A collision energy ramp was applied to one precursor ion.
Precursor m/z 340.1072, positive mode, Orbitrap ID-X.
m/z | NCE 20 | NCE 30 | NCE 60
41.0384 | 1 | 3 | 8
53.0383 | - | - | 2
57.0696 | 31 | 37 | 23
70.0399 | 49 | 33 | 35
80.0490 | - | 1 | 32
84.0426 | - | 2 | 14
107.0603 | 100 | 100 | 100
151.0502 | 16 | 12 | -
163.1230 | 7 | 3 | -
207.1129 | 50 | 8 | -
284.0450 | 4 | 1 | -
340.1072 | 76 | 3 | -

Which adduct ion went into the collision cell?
[M+H]+
State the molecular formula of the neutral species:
C13H17N5O4S
Propose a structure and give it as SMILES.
CCCCOC(=O)Nc1ccc(S(=O)(=O)Nn2cnnc2)cc1
